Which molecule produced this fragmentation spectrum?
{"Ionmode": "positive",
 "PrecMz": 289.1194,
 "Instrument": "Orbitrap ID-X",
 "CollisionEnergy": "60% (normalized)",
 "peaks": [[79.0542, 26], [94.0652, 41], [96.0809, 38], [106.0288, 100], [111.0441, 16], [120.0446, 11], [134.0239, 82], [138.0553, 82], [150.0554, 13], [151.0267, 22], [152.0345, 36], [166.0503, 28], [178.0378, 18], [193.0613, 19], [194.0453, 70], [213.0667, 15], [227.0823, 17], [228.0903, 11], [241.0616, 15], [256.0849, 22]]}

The [M+H]+ assignment implies a neutral mass of 289.1194 - 1.0073 = 288.1121 Da.
Candidate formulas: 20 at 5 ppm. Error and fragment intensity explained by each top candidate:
C12H17FN2O5 -0.1 ppm, 60%
C10H19F3N2O2S +0.7 ppm, 43%
C8H16N8O2S +1.5 ppm, 72%
C15H16N2O4 +3.9 ppm, 98%
C13H18F2N2OS +4.6 ppm, 65%
Selected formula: C15H16N2O4 (error +3.9 ppm, RDBE 9).
Major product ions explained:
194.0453 C9H8NO4+, loss of C6H9N
166.0503 C8H8NO3+, loss of C7H9NO
152.0345 C7H6NO3+, loss of C8H11NO
138.0553 C7H8NO2+, loss of C8H9NO2
134.0239 C7H4NO2+, loss of C8H13NO2
106.0288 C6H4NO+, loss of C9H13NO3
96.0809 C6H10N+, loss of C9H7NO4
94.0652 C6H8N+, loss of C9H9NO4
79.0542 C6H7+, loss of C9H10N2O4
Structural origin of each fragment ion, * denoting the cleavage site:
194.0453 *C(=O)Nc1cc(O)c(OC)cc1C(*)=O
138.0553 *Nc1cc(O)c(OC)cc1*
96.0809 *C1CC(=CC)CN1*
94.0652 *C1CC(=CC)CN1*
Natural-product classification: Alkaloids / Anthranilic acid alkaloids / Benzodiazepine alkaloids
Found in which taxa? Streptomyces achromogenes
The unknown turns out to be Oxotomaymycin; its formula is C15H16N2O4 and its SMILES is CC=C1CC2C(=O)Nc3cc(O)c(OC)cc3C(=O)N2C1.
